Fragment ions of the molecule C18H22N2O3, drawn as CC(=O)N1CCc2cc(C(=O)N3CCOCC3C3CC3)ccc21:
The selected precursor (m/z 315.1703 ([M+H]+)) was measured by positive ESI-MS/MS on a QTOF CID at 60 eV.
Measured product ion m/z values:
(146.061,100)
(118.066,73)
(117.058,14)
(91.055,11)
(189.103,2)
